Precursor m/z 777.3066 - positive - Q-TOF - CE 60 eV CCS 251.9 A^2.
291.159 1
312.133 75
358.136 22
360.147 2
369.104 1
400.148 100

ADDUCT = [2M+Na]+
FORMULA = C18H23N3O6
SMILES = CNC(=O)c1cccc(C(=O)N2CCOC(CN(CC(=O)O)C(C)=O)C2)c1
